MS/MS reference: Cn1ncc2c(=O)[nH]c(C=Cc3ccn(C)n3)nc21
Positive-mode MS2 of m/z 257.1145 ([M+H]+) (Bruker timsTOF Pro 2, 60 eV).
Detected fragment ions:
77.039 189
78.034 135 C5H4N+
80.050 539
90.036 149 C6H4N+
92.037 166 C5H4N2+
93.045 213 C5H5N2+
105.045 138 C6H5N2+
107.061 999 C6H7N2+
117.046 354
119.048 253
124.051 527
134.072 288
